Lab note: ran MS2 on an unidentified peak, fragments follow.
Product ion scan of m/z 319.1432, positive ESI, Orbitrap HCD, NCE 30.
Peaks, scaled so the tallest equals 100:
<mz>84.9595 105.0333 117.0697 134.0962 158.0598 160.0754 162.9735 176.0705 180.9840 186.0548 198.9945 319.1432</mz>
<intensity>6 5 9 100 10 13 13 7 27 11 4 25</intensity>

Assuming [M+H]+, subtracting the adduct gives 319.1432 - 1.0073 = 318.1359 Da for the neutral.
23 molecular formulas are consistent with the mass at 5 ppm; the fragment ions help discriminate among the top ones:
C10H16F2N8O2 -1.6 ppm, 71%
C13H15FN8O +2.0 ppm, 67%
C20H18N2O2 -2.8 ppm, 76%
C11H20FN6O2P -3.2 ppm, 71%
Best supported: C20H18N2O2, mass error -2.8 ppm, RDBE 13.
Subformula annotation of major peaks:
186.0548 C11H8NO2+, loss of C9H11N
160.0754 C10H10NO+, loss of C10H9NO
158.0598 C10H8NO+, loss of C10H11NO
134.0962 C9H12N+, loss of C11H7NO2
117.0697 C9H9+, loss of C11H10N2O2
Matched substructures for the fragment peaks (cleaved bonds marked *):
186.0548 *C(=O)Cc1cc(-c2ccccc2)on1
160.0754 *C(=O)N1CCc2ccccc2C1
158.0598 *Cc1cc(-c2ccccc2)on1
134.0962 *N1CCc2ccccc2C1
Result: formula C20H18N2O2, SMILES O=C(Cc1cc(-c2ccccc2)on1)N1CCc2ccccc2C1
